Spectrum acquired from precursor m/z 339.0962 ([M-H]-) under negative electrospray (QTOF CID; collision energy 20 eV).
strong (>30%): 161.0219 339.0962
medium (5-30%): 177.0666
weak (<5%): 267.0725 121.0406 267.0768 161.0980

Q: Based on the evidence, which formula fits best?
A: C16H15F3N2O3
Q: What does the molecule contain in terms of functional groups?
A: amide, benzene ring, pyridine, trifluoromethyl
Q: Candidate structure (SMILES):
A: CC(Oc1ccccc1C(F)(F)F)C(=O)NCc1ccnc(O)c1
